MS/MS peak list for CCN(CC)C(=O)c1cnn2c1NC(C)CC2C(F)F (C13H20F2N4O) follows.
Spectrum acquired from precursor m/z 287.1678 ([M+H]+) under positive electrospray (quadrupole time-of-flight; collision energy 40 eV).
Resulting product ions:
216.094 (9) [C9H12F2N3O+] 214.079 (59) [C9H10F2N3O+] 209.140 (4) [C10H17N4O+] 194.073 (3) [C9H9FN3O+] 189.088 (8) 188.100 (23) [C8H12F2N3+] 172.032 (7) [C6H4F2N3O+] 138.067 (2) [C6H8N3O+] 136.051 (100) [C6H6N3O+] 110.036 (6) [C4H4N3O+] 108.045 (3) 94.041 (9) 80.051 (3) 80.032 (4) 74.098 (9) [C4H12N+]
